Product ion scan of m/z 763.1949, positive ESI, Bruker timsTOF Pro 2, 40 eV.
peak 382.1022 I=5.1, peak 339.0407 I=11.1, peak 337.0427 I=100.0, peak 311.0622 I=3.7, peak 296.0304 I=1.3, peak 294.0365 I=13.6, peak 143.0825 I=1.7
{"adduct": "[2M+H]+", "neutral_mass": "381.0929", "formula": "C15H19N5O3S2", "smiles": "CCNC(=O)NC(=O)C(C)Sc1nnc(Nc2ccccc2OC)s1", "name": "3-ethyl-1-[2-({5-[(2-methoxyphenyl)amino]-1,3,4-thiadiazol-2-yl}sulfanyl)propanoyl]urea"}
